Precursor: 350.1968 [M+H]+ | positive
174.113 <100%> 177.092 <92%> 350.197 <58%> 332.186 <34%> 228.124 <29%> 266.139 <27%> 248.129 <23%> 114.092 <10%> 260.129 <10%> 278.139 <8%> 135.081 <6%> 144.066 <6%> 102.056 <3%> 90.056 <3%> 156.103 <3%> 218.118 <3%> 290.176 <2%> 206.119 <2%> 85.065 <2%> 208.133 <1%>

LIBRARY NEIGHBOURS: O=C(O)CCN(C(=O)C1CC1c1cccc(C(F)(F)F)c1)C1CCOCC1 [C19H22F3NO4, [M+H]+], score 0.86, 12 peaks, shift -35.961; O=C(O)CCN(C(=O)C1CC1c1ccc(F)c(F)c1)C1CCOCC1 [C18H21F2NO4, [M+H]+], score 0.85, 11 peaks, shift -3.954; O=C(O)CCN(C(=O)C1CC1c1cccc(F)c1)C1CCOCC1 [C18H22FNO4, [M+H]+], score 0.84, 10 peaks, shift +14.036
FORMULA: C19H27NO5
PRECURSOR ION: C19H28NO5+
SMILES: Cc1cccc(OCCC(=O)N(CCC(=O)O)C2CCOCC2)c1C
INSTRUMENT: Bruker timsTOF Pro 2
COLLISION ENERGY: 20 eV
CCS: 181.7
